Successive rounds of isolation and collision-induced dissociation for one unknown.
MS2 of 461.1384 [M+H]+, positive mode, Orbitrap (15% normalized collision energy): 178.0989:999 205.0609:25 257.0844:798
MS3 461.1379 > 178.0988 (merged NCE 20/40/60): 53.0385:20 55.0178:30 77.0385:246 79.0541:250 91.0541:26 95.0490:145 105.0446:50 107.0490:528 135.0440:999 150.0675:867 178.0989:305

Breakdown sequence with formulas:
C22H25N2O7S+ -(C11H11N2O5S)-> C11H14O2+
Formula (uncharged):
C22H24N2O7S
Chemical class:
Organoheterocyclic compounds > Isoindoles and derivatives > Isoindolines
What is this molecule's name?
Apremilast
2D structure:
CCOc1cc(C(CS(C)(=O)=O)N2C(=O)c3cccc(NC(C)=O)c3C2=O)ccc1OC
